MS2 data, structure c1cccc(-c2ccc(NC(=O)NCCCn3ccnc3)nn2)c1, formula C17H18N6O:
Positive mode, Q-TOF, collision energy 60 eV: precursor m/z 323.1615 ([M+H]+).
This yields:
+++, >30%	198.0669 172.0873 155.0608 152.0825 77.0393 69.0455
++, 5-30%	128.0508 109.0766 94.0657 84.0454 81.0450 79.0300
